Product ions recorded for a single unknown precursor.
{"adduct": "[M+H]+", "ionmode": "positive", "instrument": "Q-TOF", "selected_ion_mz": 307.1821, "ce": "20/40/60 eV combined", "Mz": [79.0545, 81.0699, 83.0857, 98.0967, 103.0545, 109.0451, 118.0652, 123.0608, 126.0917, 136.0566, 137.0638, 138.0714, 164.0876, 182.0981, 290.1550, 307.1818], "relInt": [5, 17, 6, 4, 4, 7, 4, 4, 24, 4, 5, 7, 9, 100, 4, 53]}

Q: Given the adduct [M+H]+, what is the neutral mass? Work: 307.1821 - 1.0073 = 306.1748 Da.
Candidates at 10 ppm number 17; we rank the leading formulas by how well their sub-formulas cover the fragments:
C17H23FN2O2 +1.5 ppm, 100%
C12H26N4O3S +7.4 ppm, 91%
C10H20F2N8O +6.6 ppm, 90%
m/z 109.0451 unexplained by C12H26N4O3S; explained by C17H23FN2O2 as C7H6F+.
Most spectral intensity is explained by C17H23FN2O2; it sits at +1.5 ppm with RDBE 7.
Fragments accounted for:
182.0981 C10H13FNO+, loss of C7H11NO
164.0876 C10H11FN+, loss of C7H13NO2
138.0714 C8H9FN+, loss of C9H15NO2
126.0917 C7H12NO+, loss of C10H12FNO
81.0699 C6H9+, loss of C11H15FN2O2
Structural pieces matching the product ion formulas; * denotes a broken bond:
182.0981 *N1CCOC(c2ccccc2F)C1
126.0917 *C(=O)C1CCCC(N)C1
81.0699 *C1CCCC(*)C1
This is 3-[2-(2-fluorophenyl)morpholine-4-carbonyl]cyclohexan-1-amine (C17H23FN2O2): c1ccc(C2CN(C(=O)C3CCCC(N)C3)CCO2)c(F)c1
